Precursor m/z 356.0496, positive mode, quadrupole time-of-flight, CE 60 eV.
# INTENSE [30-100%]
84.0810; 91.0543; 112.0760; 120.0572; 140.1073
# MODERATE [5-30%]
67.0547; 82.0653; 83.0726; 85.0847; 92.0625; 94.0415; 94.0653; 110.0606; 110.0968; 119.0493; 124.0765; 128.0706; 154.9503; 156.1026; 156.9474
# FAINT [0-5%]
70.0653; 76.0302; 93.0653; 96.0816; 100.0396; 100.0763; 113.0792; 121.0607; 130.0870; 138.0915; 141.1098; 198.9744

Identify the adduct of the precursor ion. [M+H]+
neutral_monoisotopic_mass: 355.0419
Which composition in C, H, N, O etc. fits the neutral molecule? C15H18BrNO4
Note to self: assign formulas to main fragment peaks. 140.1073 C8H14NO+; 120.0572 C8H8O+; 112.0760 C6H10NO+; 91.0543 C7H7+; 84.0810 C5H10N+
Telltale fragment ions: 84.0810 = tetrahydropyridinium (piperidine type)
SMILES: CC(Oc1ccccc1Br)C(=O)N1CCCC(C(=O)O)C1
